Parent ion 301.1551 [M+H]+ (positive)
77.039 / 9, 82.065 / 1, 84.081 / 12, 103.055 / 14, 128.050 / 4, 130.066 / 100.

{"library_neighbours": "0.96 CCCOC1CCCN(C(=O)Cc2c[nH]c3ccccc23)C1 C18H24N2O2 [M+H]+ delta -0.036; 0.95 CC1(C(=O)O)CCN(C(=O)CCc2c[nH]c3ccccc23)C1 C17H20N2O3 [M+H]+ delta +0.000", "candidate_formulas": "C17H20N2O3 (+1.4 ppm), C15H25O4P (-4.1 ppm), C17H23ClF2 (+7.3 ppm); 33 CHNOPSFCl formulas within 10 ppm", "formula": "C17H20N2O3", "fragments": "130.066 C9H8N+; 128.050 C9H6N+; 84.081 C5H10N+; 77.039 C6H5+", "smiles": "CC1(C(=O)O)CCN(C(=O)CCc2ccc3[nH]ccc3c2)C1", "instrument": "Bruker timsTOF Pro 2", "collision_energy": "60 eV", "ccs": "171.3"}
